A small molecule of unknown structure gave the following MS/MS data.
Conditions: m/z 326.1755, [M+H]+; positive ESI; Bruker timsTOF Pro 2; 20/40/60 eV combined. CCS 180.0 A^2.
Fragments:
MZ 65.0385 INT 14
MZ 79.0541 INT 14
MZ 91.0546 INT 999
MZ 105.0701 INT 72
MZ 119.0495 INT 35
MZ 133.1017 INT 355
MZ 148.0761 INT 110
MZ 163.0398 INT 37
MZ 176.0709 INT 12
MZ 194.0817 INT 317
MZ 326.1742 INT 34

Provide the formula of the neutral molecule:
C20H23NO3
Can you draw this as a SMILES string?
CC(C)C(c1ccccc1)N(C)C(=O)c1cccc(CC(=O)O)c1
